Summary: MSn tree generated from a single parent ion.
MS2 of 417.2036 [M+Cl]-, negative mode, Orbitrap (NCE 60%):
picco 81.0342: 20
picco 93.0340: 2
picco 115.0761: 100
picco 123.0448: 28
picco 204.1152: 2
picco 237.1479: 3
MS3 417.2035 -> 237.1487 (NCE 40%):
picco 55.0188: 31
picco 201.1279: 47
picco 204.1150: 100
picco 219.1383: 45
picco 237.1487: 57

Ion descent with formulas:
C21H34ClO6- -(C7H13ClO3)-> C14H21O3-
1. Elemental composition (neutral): C21H34O6
2. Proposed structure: CCCCCC(=O)OC1C=C2COC(O)C2(O)C2(C)C(O)CCC(C)(C)C12
